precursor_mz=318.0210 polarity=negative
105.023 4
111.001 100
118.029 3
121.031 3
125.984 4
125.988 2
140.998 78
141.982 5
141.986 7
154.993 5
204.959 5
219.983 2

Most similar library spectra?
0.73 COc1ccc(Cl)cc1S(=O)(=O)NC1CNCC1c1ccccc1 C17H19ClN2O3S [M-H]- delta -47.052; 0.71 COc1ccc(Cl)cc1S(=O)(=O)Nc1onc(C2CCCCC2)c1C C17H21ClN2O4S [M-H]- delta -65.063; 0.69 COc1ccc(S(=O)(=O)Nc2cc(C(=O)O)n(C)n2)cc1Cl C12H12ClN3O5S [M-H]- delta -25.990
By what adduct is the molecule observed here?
[M-H]-
Formula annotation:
C12H14ClNO5S
What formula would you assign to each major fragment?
111.001 C6H4Cl-
So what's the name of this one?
2-(3-chloro-4-methoxybenzenesulfonamido)pent-4-enoic acid
Best-matching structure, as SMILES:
C=CCC(NS(=O)(=O)c1ccc(OC)c(Cl)c1)C(=O)O
Instrument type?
Bruker timsTOF Pro 2
CE:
60 eV
CCS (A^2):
169.5
